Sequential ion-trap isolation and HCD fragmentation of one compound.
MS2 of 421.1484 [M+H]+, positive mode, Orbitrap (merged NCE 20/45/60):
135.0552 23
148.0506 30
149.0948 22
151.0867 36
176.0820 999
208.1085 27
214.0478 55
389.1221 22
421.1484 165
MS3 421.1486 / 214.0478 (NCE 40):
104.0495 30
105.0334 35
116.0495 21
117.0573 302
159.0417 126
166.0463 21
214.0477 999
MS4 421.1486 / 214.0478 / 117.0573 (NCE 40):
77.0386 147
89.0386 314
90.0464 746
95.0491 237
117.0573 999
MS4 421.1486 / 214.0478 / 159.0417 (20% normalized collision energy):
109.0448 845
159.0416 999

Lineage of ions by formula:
C20H20F3N4O3+, minus C10H13N3O2 gives C10H7F3NO+, minus C2F3O gives C8H7N+
C20H20F3N4O3+, minus C10H13N3O2 gives C10H7F3NO+, minus C2HNO gives C8H6F3+
FORMULA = C20H19F3N4O3
SMILES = COCCN(C)c1ccc(NC(=O)c2nc(-c3ccccc3)oc2C(F)(F)F)cn1
NAME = DGAT1-IN-3
